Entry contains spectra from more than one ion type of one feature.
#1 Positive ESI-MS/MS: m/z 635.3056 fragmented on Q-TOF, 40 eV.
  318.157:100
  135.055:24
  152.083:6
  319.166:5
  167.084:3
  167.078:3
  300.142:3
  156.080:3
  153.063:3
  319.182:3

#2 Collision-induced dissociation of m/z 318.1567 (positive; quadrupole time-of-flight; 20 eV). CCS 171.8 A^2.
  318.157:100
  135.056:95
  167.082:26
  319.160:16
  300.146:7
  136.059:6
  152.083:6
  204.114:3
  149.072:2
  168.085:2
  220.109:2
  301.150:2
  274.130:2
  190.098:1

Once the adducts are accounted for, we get 317.1492 from 635.3056 as [2M+H]+, 317.1494 from 318.1567 as [M+H]+.
{"formula": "C15H19N5O3", "fragments": "from the [2M+H]+ precursor, 318.157 C15H20N5O3+; 152.083 C7H10N3O+; 135.055 C7H7N2O+", "smiles": "Cn1cc(OC2COCC2NC(=O)c2cc3n(n2)CCC3)cn1"}
